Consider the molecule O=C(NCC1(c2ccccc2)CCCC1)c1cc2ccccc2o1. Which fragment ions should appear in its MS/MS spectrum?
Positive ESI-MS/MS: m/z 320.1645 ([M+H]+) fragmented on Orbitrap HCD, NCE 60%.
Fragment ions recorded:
44.013:2 67.054:4 79.054:3 81.070:12 89.038:2 91.054:100 117.070:6 119.049:11 145.028:38 162.055:8
